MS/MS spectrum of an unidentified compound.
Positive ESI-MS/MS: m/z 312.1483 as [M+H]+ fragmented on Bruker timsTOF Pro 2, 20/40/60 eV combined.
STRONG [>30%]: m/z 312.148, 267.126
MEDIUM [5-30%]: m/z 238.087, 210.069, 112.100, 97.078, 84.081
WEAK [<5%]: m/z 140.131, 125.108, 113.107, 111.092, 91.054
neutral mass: 311.1401
precursor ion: C15H23ClN3O2+
fragments: 267.126 C14H20ClN2O+; 210.069 C11H13ClNO+; 112.100 C6H12N2+; 97.078 C5H9N2+; 84.081 C5H10N+
formula: C15H22ClN3O2
rdbe: 6
smiles: CC(C(N)=O)N1CCN(CCOc2ccc(Cl)cc2)CC1
